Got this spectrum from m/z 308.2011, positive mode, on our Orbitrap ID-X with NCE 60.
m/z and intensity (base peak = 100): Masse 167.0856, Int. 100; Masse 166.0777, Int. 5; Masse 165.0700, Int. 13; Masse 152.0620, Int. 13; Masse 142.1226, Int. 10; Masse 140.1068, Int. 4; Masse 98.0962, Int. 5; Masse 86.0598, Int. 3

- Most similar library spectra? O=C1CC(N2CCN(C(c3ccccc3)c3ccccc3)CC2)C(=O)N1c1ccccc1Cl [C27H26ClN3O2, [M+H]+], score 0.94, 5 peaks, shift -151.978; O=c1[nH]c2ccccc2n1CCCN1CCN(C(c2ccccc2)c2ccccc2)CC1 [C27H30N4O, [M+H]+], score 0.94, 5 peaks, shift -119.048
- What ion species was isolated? [M+H]+
- Assigned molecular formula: C21H25NO
- Fragment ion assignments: 167.0856 C13H11+, 166.0777 C13H10+, 165.0700 C13H9+, 142.1226 C8H16NO+, 98.0962 C6H12N+
- Class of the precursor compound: Benzenoids > Benzene and substituted derivatives > Diphenylmethanes
- Top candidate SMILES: CN1C2CCC1CC(OC(c1ccccc1)c1ccccc1)C2
- Known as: benztropine
